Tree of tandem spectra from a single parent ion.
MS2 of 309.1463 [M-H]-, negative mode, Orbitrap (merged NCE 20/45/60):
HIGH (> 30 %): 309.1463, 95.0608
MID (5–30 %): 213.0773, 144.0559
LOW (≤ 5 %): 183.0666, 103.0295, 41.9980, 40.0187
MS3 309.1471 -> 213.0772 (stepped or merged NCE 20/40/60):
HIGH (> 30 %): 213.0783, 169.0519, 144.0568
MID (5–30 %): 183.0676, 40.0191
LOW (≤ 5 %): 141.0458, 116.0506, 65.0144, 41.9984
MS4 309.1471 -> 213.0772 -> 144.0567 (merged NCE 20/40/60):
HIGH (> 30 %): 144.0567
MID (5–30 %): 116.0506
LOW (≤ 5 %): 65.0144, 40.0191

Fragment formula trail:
C16H17N6O- -(C5H8N2)-> C11H9N4O- -(C3H3NO)-> C8H6N3-
1. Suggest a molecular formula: C16H18N6O
2. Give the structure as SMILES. Cc1cc(C)n(CCNC(=O)c2cc(-c3ccccn3)n[nH]2)n1
